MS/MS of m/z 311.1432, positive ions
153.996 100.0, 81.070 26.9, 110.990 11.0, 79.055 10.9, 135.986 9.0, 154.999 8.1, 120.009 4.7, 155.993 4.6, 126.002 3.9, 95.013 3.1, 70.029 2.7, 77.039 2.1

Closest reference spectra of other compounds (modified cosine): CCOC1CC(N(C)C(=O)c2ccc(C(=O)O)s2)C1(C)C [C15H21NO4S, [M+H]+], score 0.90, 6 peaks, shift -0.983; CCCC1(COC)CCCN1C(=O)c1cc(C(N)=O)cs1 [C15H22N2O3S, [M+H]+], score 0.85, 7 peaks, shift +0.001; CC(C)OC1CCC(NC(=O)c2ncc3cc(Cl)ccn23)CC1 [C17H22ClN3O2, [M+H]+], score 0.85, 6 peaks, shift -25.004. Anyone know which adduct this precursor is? [M+H]+. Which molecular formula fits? C15H22N2O3S. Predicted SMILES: O=C(N)c1csc(C(=O)N(C)C2CC(OCC)C2(C)C)c1. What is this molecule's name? N2-(3-ethoxy-2,2-dimethylcyclobutyl)-N2-methylthiophene-2,4-dicarboxamide. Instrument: Bruker timsTOF Pro 2. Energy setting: 40 eV. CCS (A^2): 174.6.
